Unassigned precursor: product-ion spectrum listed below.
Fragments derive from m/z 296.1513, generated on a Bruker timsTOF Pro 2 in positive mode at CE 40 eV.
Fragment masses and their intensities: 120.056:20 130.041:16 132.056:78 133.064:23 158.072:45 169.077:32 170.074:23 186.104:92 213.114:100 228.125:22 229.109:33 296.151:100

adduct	[M+H]+
formula	C16H17N5O
smiles	C1CC1c1nc(C2CCCN(c3ccncc3C#N)C2)no1
